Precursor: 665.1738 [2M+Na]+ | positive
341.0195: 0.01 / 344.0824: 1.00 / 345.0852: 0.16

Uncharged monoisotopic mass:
321.0925
Predicted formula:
C15H13F2N3O3
Which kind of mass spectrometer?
Bruker timsTOF Pro 2
Which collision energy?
stepped 20/40/60 eV
CCS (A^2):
235.1
